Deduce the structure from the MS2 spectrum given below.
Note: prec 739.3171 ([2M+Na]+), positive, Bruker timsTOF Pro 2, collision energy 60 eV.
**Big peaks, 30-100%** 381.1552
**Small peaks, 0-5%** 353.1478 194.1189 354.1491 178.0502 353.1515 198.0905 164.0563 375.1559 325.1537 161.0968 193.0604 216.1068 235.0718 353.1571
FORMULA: C18H22N4O4
SMILES: COc1ccccc1C1(CNC(=O)c2cn(C3COCC3O)nn2)CC1
